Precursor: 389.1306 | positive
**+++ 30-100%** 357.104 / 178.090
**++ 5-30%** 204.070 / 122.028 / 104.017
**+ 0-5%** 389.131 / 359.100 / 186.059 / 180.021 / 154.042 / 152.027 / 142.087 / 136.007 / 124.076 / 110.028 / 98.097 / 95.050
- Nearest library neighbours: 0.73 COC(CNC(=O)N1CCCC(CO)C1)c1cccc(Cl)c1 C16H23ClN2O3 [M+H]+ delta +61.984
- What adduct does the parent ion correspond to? [M+H]+
- What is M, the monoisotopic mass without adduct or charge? 388.1224
- Candidate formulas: C17H25ClN2O4S (+2.5 ppm), C23H20N2O2S (-3.2 ppm), C13H15F3N8O3 (+3.6 ppm), C21H25O3PS (-7.4 ppm); 147 CHNOPSFCl formulas within 10 ppm
- Determine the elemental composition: C17H25ClN2O4S
- Compound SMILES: c1(C(CNC(=O)N2CCC(C)(C)S(=O)(=O)CC2)OC)ccc(Cl)cc1
- Name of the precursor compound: N-[2-(4-chlorophenyl)-2-methoxyethyl]-7,7-dimethyl-1,1-dioxo-1lambda6,4-thiazepane-4-carboxamide
- Instrument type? Bruker timsTOF Pro 2
- Which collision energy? stepped 20/40/60 eV
- CCS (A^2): 189.1
